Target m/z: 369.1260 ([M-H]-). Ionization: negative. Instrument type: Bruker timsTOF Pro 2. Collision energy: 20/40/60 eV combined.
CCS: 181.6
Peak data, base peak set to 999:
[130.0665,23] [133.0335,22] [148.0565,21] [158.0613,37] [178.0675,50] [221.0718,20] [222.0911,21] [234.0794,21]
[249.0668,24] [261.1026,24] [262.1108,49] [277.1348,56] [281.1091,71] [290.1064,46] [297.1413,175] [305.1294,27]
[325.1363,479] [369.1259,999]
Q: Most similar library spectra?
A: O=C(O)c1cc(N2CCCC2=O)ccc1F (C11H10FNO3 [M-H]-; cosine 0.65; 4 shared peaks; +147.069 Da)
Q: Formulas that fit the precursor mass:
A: C22H23ClO3 (-0.8 ppm), C20H19FN2O4 (+1.1 ppm), C11H24FN6O3PS (-5.3 ppm); 108 CHNOPSFCl formulas within 10 ppm
Q: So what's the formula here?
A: C20H19FN2O4
Q: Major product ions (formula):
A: 325.1363 C19H18FN2O2-; 297.1413 C18H18FN2O-; 290.1064 C18H14N2O2-; 281.1091 C17H14FN2O-; 277.1348 C18H17N2O-; 178.0675 C10H9FNO-; 158.0613 C10H8NO-
Q: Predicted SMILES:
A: CN(Cc1ccc(C(=O)O)cc1)C(=O)c1cc(N2CCCC2=O)ccc1F
